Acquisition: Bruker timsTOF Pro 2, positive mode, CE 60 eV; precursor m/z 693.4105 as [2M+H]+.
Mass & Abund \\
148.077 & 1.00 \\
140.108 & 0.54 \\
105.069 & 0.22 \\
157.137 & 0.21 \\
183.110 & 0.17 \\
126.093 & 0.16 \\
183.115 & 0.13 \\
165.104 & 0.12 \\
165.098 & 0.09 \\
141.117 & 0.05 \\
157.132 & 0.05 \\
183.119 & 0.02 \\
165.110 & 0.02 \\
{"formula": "C18H26N4O3", "rdbe": "8", "smiles": "CNC(=O)C1CCC(NC(=O)NCc2ccc(CC(N)=O)cc2)CC1"}
